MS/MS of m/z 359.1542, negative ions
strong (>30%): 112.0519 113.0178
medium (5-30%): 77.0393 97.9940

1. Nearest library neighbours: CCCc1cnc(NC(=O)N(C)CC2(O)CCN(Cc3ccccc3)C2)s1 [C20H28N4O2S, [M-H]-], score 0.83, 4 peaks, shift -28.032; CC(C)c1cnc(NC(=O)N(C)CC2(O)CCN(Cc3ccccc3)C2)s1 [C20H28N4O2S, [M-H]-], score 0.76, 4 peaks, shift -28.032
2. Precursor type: [M-H]-
3. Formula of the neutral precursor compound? C18H24N4O2S
4. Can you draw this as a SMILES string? Cc1cnc(NC(=O)N(C)CC2(O)CCN(Cc3ccccc3)C2)s1
5. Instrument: Bruker timsTOF Pro 2
6. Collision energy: 60 eV
7. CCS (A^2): 197.2
